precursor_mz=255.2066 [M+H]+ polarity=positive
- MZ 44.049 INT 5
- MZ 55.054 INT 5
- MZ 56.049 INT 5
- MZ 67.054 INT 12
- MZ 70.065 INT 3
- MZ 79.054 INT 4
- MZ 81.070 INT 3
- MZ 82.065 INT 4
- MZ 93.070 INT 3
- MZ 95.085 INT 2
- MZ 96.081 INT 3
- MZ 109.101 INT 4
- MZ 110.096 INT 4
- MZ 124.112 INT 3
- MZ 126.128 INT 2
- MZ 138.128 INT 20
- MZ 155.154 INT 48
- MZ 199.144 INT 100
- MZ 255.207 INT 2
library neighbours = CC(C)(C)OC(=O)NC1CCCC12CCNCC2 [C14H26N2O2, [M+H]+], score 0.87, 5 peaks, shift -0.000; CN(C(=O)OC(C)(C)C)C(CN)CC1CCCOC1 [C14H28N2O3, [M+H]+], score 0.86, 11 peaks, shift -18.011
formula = C14H26N2O2
fragments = 199.144 C10H19N2O2+, 155.154 C9H19N2+, 138.128 C9H16N+, 110.096 C7H12N+, 67.054 C5H7+, 56.049 C3H6N+, 55.054 C4H7+, 44.049 C2H6N+
neutral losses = C4H8 (butene) to 199.144; C5H8O2 (a Boc group, as isobutene + CO2) to 155.154
smiles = CC(C)(C)OC(=O)N1CCC2(CCCNC2)CC1
instrument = Orbitrap ID-X, MSn scans merged into one pseudo-MS2
collision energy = NCE 15/20/40/60 merged
